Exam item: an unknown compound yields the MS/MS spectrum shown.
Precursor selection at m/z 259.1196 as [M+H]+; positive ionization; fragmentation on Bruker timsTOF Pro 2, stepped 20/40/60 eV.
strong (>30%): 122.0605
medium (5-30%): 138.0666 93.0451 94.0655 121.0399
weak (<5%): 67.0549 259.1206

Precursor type [M+H]+; M(neutral) = 259.1196 - 1.0073 = 258.1123 Da.
Filtering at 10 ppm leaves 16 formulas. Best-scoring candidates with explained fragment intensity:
C10H15FN4O3 -1.9 ppm, 100%
C13H14N4O2 +2.5 ppm, 100%
C11H19N2O3P -3.9 ppm, 100%
C12H19ClN2O2 -4.6 ppm, 96%
C8H15ClN8 +5.8 ppm, 100%
Explained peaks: C13H14N4O2 ties C8H15ClN8. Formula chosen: C13H14N4O2 (+2.5 ppm, RDBE 9).
Fragment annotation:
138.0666 C6H8N3O+, loss of C7H7NO
122.0605 C7H8NO+, loss of C6H7N3O
121.0399 C6H5N2O+, loss of C7H10N2O
94.0655 C6H8N+, loss of C7H7N3O2
93.0451 C5H5N2+, loss of C8H10N2O2
Solution: 6-(2,5-dimethyl-1H-pyrrole-3-amido)pyridine-2-carboxamide (C13H14N4O2), SMILES Cc1cc(C(=O)Nc2cccc(C(N)=O)n2)c(C)[nH]1.
